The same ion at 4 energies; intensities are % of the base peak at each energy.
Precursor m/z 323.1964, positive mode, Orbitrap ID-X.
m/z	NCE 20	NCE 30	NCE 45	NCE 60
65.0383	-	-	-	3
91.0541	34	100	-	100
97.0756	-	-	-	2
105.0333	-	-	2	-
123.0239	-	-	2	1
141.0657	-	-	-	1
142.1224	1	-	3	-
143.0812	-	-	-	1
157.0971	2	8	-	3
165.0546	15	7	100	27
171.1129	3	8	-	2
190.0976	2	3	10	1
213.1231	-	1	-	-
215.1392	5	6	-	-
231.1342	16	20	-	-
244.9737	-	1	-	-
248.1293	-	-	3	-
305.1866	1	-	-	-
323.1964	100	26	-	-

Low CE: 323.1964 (C17H27N2O4+) most intense. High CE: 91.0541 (C7H7+) most intense.
Precursor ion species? [M+H]+
Main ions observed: 231.1342 C10H19N2O4+, 190.0976 C12H14O2+, 91.0541 C7H7+
Formula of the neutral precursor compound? C17H26N2O4
Enter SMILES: CCOC(=O)N1CCN(CC(O)COCc2ccccc2)CC1
